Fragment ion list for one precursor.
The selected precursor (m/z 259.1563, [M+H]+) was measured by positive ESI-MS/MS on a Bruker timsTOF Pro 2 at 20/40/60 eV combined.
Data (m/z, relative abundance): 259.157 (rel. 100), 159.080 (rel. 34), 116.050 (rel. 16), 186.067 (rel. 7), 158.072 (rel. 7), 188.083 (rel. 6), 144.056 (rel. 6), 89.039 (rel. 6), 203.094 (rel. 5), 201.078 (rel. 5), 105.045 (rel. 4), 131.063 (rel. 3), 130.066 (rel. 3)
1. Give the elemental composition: C14H18N4O
2. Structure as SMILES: CC(C)CNC(=O)c1cn(C)nc1-c1ccncc1
